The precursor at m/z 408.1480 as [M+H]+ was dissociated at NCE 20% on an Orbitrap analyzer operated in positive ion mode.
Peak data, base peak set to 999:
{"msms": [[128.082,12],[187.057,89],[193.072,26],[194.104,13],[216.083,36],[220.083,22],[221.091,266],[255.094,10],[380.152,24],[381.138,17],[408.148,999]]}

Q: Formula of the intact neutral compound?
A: C18H19F2N5O4
Q: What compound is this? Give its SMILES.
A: COc1cc(OC)c(F)c(COc2cnc(Nc3cnn(CCO)c3)nc2)c1F
